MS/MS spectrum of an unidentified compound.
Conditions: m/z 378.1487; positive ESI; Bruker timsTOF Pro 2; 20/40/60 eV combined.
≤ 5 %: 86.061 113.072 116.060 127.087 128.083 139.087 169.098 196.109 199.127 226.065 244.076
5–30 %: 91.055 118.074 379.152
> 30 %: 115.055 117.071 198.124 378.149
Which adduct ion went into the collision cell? [M+H]+. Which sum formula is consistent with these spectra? C18H23N3O4S. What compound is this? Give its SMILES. c1(C(C)C)nnc(C2CN(S(=O)(=O)C3Cc4ccccc4C3)CCO2)o1.
